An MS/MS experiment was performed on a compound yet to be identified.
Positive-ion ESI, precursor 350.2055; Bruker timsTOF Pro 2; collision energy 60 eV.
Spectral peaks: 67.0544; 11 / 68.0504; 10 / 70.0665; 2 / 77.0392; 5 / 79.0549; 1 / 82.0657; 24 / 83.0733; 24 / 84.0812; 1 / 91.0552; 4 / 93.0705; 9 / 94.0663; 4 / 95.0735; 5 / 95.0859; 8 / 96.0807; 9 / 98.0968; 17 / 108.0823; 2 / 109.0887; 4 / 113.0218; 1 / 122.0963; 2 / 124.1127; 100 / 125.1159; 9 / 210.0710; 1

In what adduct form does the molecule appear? [M+H]+. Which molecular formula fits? C16H26F3N3O2. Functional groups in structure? amide, tertiary amine, piperidine, piperazine, pyrrolidine, trifluoromethyl. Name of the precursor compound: 1-(4-{8-methyl-8-azabicyclo[3.2.1]octan-3-yl}piperazin-1-yl)-2-(2,2,2-trifluoroethoxy)ethan-1-one. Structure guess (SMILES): CN1C2CCC1CC(N1CCN(C(=O)COCC(F)(F)F)CC1)C2.
